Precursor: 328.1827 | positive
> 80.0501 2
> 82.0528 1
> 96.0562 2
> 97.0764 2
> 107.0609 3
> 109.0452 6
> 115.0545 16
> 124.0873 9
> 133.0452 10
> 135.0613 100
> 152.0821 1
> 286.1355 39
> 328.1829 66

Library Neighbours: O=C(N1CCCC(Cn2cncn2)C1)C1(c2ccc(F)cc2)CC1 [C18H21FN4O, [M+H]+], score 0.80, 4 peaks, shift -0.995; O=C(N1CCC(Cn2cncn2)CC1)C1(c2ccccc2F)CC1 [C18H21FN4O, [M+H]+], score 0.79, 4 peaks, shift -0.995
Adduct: [M+H]+
Formula: C19H22FN3O
Fragments: 286.1355 C16H17FN3O+, 135.0613 C9H8F+, 133.0452 C9H6F+, 124.0873 C6H10N3+, 115.0545 C9H7+
Neutral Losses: C3H6 (propene) to 286.1355
Diagnostic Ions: 109.0452 = fluorobenzyl
Smiles: CC(C)n1ncc(NC(=O)C2CCc3cc(F)ccc32)c1C1CC1
Instrument: Bruker timsTOF Pro 2
Collision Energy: 20/40/60 eV combined
Ccs: 180.3
